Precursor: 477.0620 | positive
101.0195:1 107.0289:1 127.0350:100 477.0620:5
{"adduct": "[M+H]+", "formula": "C22H19BrF2N2O3", "class": "Benzene and substituted derivatives / Benzoic acids and derivatives", "smiles": "CNC(=O)c1ccc(C)c(-n2c(C)cc(OCc3ccc(F)cc3F)c(Br)c2=O)c1", "instrument": "Orbitrap ID-X", "collision_energy": "merged NCE 20/30/60"}
